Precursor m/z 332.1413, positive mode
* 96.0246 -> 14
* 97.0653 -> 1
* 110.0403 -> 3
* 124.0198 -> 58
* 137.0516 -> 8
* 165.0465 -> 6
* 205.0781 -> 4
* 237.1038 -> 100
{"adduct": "[M+H]+", "formula": "C17H18FN3O3", "fragments": "237.1038 C12H14FN2O2+, 165.0465 C8H6FN2O+, 137.0516 C7H6FN2+, 124.0198 C6H3FNO+, 96.0246 C5H3FN+", "smiles": "O=C(c1cncc(F)c1)N1CC(OC)CC1COc1cccnc1", "instrument": "Bruker timsTOF Pro 2", "collision_energy": "40 eV", "ccs": "248.2"}
